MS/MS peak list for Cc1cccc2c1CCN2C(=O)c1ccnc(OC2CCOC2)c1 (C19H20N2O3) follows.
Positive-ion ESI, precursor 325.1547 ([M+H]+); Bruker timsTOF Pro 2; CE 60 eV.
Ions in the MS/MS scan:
{"moz": [95.0369,132.0816,94.0291,118.0653,122.0243,117.0579,77.0261,142.0659,160.0764,66.0343,78.0338,167.0738,200.1081,105.0702,71.0494,211.0871,115.0544,212.0950,182.0976,210.0917], "I": [1.000,0.673,0.218,0.157,0.156,0.154,0.135,0.126,0.070,0.069,0.060,0.036,0.035,0.033,0.031,0.031,0.031,0.029,0.029,0.028], "ion": ["C5H5NO+","C9H10N+","C5H4NO+","C8H8N+","C6H4NO2+","C8H7N+","C5H3N+","C10H8N+","C10H10NO+","C4H4N+","C5H4N+","","","C8H9+","C4H7O+","C13H11N2O+","C9H7+","C13H12N2O+","",""]}
Collision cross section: 182.2
